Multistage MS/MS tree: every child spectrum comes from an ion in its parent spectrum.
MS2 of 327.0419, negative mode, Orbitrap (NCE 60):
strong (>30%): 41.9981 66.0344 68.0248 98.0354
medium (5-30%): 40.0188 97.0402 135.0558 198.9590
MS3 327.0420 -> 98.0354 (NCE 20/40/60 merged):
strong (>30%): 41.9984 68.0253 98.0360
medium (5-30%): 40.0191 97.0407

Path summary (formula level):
C13H13Cl2N4O2- -(C10H9Cl2NO)-> C3H4N3O-
1. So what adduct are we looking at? [M-H]-
2. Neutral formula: C13H14Cl2N4O2
3. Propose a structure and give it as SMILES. CC(NC(=O)Cn1cc(CO)nn1)c1ccc(Cl)cc1Cl
